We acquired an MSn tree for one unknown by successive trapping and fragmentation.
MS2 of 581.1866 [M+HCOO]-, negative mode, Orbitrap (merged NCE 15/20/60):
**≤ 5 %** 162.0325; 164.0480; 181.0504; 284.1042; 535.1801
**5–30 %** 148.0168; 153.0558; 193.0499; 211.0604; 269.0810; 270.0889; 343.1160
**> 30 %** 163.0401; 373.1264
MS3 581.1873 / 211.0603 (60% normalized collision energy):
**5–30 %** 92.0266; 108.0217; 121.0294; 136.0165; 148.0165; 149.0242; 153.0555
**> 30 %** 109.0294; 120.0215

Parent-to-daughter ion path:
C27H33O14-, minus C17H22O9 gives C10H11O5-
Q: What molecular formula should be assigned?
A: C26H32O12
Q: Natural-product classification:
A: Shikimates and Phenylpropanoids; Lignans
Q: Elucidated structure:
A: COc1cc(C2OCC3C(c4ccc(OC5OC(CO)C(O)C(O)C5O)c(OC)c4)OCC23O)ccc1O
Q: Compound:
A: 8-Hydroxypinoresinol 4'-glucoside
